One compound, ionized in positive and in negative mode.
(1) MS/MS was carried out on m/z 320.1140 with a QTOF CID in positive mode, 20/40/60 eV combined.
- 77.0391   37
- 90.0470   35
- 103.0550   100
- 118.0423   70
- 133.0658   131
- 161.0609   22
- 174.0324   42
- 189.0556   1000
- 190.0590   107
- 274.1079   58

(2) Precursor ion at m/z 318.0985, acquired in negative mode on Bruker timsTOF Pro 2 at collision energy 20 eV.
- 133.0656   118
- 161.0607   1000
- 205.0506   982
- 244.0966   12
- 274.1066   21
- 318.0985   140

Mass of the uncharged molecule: 319.1067 from 320.1140 as [M+H]+, 319.1058 from 318.0985 as [M-H]-.
Formula	C16H17NO6
Fragments	from the [M-H]- precursor, 161.0607 C10H9O2-, 133.0656 C9H9O-
Smiles	COc1cccc2c(C)c(C(=O)N3CCOCC3C(=O)O)oc12
